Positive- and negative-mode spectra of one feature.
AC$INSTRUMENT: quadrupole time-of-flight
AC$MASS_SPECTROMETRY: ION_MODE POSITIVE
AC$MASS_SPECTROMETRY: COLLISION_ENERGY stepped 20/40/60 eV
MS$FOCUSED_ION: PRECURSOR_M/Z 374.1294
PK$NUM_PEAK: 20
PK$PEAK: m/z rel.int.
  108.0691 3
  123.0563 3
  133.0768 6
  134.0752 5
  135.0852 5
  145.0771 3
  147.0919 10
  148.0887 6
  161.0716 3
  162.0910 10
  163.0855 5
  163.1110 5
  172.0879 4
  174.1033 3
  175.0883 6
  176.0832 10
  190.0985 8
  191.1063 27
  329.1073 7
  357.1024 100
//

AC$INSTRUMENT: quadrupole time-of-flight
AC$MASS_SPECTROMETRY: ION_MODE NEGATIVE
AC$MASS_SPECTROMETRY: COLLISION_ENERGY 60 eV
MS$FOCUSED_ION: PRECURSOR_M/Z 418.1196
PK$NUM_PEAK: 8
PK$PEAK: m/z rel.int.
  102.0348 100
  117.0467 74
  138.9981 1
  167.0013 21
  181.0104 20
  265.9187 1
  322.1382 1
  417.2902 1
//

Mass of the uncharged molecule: 373.1221 from 374.1294 as [M+H]+, 373.1214 from 418.1196 as [M+HCOO]-.
Neutral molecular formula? C17H19N5O3S
Top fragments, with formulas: from the [M+H]+ precursor, 357.1024 C17H17N4O3S+, 190.0985 C10H12N3O+, 176.0832 C9H10N3O+, 162.0910 C10H12NO+, 147.0919 C9H11N2+
Structural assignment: Cn1cc(C(N)=O)c(C2CCCN(S(=O)(=O)c3ccccc3C#N)C2)n1
